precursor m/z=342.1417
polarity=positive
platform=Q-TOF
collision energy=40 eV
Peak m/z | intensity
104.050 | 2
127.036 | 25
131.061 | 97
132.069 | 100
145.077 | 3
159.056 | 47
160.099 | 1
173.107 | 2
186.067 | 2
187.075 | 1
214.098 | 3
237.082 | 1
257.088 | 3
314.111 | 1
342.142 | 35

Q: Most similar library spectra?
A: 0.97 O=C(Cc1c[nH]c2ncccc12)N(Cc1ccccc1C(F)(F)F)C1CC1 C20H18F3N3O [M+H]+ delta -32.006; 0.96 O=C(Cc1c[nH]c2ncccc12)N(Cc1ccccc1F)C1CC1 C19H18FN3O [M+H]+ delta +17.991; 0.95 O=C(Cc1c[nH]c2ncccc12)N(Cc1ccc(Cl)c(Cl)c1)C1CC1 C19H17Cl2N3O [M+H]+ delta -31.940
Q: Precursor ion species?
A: [M+H]+
Q: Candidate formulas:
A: C14H29ClNO2PS (-0.3 ppm), C19H17F2N3O (+1.3 ppm), C11H16FN9O3 (-4.7 ppm); 56 CHNOPSFCl formulas within 10 ppm
Q: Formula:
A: C19H17F2N3O
Q: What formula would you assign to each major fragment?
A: 159.056 C9H7N2O+; 132.069 C8H8N2+; 131.061 C8H7N2+
Q: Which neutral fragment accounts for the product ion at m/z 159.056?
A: C10H11F2N
Q: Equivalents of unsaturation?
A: 12
Q: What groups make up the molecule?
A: amide, benzene ring, pyridine, aryl fluoride
Q: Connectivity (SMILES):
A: O=C(Cc1c[nH]c2ncccc12)N(Cc1ccc(F)cc1F)C1CC1
